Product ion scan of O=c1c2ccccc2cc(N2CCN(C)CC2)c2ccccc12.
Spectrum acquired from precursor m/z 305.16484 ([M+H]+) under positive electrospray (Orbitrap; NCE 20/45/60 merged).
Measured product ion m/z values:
42.03377:27[C2H4N+] 56.04933:46[C3H6N+] 58.06496:72[C3H8N+] 70.06491:65[C4H8N+] 98.08355:115[C5H10N2+] 99.09138:88[C5H11N2+] 178.07778:102[C14H10+] 179.08554:123[C14H11+] 193.06486:27 207.08051:214[C15H11O+] 219.08053:30[C16H11O+] 232.07585:23[C16H10NO+] 233.08387:21[C16H11NO+] 248.10720:47[C17H14NO+] 305.16483:999[C20H21N2O+]
